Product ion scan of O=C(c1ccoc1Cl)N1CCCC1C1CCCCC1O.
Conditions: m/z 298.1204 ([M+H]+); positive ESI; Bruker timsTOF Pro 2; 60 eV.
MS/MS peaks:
       M/Z  Abundance annotation
    72.985         10    C3H2Cl+
    77.040          4      C6H5+
    79.055          3      C6H7+
    86.964         28
    91.055          4      C7H7+
   100.980          6   C4H2ClO+
   128.974        100  C5H2ClO2+
